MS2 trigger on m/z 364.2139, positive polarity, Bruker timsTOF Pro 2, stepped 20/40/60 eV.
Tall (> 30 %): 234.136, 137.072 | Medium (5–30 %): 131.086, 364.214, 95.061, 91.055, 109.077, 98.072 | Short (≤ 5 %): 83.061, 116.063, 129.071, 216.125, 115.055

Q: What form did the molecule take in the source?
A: [M+H]+
Q: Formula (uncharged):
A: C21H25N5O
Q: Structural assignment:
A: Cc1cnn(C2CCCc3ccccc32)c1NC(=O)CCc1cncn1C
